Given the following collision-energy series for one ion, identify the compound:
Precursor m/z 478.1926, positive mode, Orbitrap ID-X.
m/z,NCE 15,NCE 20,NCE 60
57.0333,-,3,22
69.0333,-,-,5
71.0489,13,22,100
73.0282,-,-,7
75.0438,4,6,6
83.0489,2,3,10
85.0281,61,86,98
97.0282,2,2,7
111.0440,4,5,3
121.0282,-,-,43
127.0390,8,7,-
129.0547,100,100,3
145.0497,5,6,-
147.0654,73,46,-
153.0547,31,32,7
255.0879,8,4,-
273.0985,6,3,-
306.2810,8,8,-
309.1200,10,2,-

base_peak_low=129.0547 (C6H9O3+); base_peak_high=71.0489 (C4H7O+)
Ionized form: [M+NH4]+
Annotate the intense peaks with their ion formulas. 309.1200 C12H21O9+, 153.0547 C8H9O3+, 147.0654 C6H11O4+, 129.0547 C6H9O3+, 121.0282 C7H5O2+, 85.0281 C4H5O2+, 83.0489 C5H7O+, 71.0489 C4H7O+
Predicted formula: C20H28O12
What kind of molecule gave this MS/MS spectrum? Organic oxygen compounds > Organooxygen compounds > Carbohydrates and carbohydrate conjugates
Which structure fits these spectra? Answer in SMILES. COC(=O)c1ccccc1OC1OC(CO)C(O)C(O)C1OC1OC(C)C(O)C(O)C1O
